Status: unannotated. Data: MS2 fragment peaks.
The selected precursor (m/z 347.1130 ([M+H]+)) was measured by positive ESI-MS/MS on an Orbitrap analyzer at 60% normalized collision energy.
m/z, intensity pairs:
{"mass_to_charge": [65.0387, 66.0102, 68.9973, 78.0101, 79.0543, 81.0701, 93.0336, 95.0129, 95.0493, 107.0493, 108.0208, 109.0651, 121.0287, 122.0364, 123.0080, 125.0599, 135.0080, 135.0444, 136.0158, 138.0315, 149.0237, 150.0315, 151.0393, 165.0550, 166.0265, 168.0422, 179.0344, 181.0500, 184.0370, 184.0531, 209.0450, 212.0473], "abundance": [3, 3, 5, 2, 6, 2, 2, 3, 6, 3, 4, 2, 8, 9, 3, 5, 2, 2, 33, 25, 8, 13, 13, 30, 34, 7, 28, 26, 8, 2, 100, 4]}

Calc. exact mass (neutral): 346.1053. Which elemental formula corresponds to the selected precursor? C18H19O7+. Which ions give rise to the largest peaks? 209.0450 C10H9O5+; 181.0500 C9H9O4+; 179.0344 C9H7O4+; 166.0265 C8H6O4+; 165.0550 C9H9O3+; 150.0315 C8H6O3+; 138.0315 C7H6O3+; 136.0158 C7H4O3+. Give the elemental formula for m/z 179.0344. C9H7O4+. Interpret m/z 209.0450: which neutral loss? C8H10O2. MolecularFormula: C18H18O7. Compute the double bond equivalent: 10. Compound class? Benzenoids > Benzene and substituted derivatives > Benzophenones. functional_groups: ester, ketone, phenol, methoxy, benzene ring. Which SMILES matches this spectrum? COC(=O)c1cc(O)cc(OC)c1C(=O)c1c(O)cc(C)cc1OC. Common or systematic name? Monomethylsulochrin.
